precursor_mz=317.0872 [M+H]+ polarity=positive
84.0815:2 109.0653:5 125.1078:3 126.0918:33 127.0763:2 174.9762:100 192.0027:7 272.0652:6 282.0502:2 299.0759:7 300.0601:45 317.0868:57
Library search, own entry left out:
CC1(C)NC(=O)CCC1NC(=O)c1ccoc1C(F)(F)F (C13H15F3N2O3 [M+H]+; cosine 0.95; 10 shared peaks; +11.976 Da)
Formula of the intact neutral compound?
C14H15ClF2N2O2
Major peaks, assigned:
300.0601 C14H13ClF2NO2+; 174.9762 C7H2ClF2O+; 126.0918 C7H12NO+
Predicted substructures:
amide; lactam; benzene ring; aryl fluoride; aryl chloride
Give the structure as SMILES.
CC1(C)NC(=O)CCC1NC(=O)c1cc(F)c(Cl)cc1F
Name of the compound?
4-chloro-N-(2,2-dimethyl-6-oxopiperidin-3-yl)-2,5-difluorobenzamide
Instrument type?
Bruker timsTOF Pro 2
Collision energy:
20 eV
Collision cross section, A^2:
170.0
